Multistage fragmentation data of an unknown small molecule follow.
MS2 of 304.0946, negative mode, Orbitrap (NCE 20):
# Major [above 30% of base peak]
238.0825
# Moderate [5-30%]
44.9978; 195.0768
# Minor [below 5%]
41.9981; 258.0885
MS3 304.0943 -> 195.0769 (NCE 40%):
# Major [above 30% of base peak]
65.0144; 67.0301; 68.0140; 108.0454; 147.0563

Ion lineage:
C11H15FN3O6- -(C2H4FNO3)-> C9H11N2O3-
Ion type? [M+HCOO]-. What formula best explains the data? C10H14FN3O4. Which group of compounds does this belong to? Pyrimidine 2-deoxyribonucleosides. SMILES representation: O1C(CO)C(O)C(C)(F)C1n1ccc(N)nc1=O.
